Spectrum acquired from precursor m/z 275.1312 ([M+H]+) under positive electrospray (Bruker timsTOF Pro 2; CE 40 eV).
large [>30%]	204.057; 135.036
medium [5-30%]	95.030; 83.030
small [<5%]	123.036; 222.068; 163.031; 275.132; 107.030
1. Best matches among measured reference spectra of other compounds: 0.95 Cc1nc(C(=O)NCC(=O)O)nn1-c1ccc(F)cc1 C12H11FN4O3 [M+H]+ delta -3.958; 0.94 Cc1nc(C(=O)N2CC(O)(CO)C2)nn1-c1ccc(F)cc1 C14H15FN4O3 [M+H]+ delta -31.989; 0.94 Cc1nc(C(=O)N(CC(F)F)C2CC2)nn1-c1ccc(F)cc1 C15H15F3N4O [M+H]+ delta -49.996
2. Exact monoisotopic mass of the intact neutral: 274.1230
3. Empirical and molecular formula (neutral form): C14H15FN4O
4. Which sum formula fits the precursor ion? C14H16FN4O+
5. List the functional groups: amide; benzene ring; pyrrolidine; aryl fluoride
6. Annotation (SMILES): Cc1nc(C(=O)N2CCCC2)nn1-c1ccc(F)cc1
